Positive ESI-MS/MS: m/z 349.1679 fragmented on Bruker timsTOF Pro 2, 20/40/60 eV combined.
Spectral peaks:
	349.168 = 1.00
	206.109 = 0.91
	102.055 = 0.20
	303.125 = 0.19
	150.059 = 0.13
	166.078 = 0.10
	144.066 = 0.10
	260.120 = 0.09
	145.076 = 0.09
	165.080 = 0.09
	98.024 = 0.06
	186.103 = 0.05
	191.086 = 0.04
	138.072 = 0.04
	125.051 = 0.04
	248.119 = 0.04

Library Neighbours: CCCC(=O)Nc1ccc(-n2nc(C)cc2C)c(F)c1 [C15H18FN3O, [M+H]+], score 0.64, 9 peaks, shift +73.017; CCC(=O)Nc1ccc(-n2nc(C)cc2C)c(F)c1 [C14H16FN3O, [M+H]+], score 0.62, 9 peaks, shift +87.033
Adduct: [M+H]+
Candidate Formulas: C17H21FN4O3 (+2.5 ppm), C15H18F2N8 (-4.7 ppm), C12H27F2N2O5P (-5.6 ppm), C13H27ClF2N2O4 (-6.1 ppm), C15H20F4N4O (+9.5 ppm); 58 CHNOPSFCl formulas within 10 ppm
Formula: C17H21FN4O3
Precursor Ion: C17H22FN4O3+
Fragments: 303.125 C15H16FN4O2+, 260.120 C14H15FN3O+, 206.109 C11H13FN3+, 186.103 C11H12N3+, 150.059 C8H7FN2+, 144.066 C6H10NO3+, 102.055 C4H8NO2+, 98.024 C4H4NO2+
Smiles: CCOC(=O)NCCC(=O)Nc1ccc(-n2nc(C)cc2C)c(F)c1
